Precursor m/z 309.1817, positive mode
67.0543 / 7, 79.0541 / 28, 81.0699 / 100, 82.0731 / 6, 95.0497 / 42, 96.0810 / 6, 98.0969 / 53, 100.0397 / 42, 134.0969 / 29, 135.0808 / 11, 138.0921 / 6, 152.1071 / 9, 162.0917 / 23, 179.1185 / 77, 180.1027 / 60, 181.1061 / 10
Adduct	[M+H]+
Candidate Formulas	C16H30ClFS (+1.1 ppm), C16H24N2O4 (+2.6 ppm), C15H29ClO4 (-3.3 ppm), C14H29FN2S2 (-3.9 ppm), C15H27F2O2P (+8.9 ppm); 22 CHNOPSFCl formulas within 10 ppm
Formula	C16H24N2O4
Groups	carboxylic acid, amide
Smiles	CC(C)(C)c1cnc(CCC(=O)NC2CCCC2C(=O)O)o1
Instrument	Bruker timsTOF Pro 2
Collision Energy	40 eV
Ccs	181.7
